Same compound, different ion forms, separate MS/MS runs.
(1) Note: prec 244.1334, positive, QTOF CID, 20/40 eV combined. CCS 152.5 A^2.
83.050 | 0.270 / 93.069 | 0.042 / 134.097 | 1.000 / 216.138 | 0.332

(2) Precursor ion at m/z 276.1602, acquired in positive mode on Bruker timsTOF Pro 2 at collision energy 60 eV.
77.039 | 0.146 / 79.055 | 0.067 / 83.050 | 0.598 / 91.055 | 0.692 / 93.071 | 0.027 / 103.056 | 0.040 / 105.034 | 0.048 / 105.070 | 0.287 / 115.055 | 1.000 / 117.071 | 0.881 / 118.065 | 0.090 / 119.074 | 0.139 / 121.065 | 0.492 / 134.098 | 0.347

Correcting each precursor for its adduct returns 275.1523 from 244.1334 as [M+H-CH3OH]+, 275.1529 from 276.1602 as [M+H]+.
{"formula": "C16H21NO3", "fragments": "from the [M+H-CH3OH]+ precursor, 216.138 C14H18NO+, 134.097 C9H12N+, 83.050 C5H7O+", "smiles": "O=C(NCC(C)(C(=O)OC)c1ccccc1)C1CC1C", "name": "methyl 2-methyl-3-[(2-methylcyclopropyl)formamido]-2-phenylpropanoate"}
